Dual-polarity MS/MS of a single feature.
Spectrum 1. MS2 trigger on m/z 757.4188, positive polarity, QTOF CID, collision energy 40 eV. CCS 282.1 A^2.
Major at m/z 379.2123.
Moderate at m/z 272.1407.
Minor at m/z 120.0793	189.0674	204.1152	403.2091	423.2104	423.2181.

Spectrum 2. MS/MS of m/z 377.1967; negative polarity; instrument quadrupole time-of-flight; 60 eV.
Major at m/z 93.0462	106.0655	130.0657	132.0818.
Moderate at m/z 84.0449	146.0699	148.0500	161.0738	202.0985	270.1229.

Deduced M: 378.2058 from 757.4188 as [2M+H]+, 378.2040 from 377.1967 as [M-H]-.
FORMULA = C22H26N4O2
FRAGMENTS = from the [2M+H]+ precursor, 379.2123 C22H27N4O2+; 272.1407 C15H18N3O2+
SMILES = Cc1cccc(NC2CCN(C(=O)c3ccnc(NC(=O)C4CC4)c3)CC2)c1
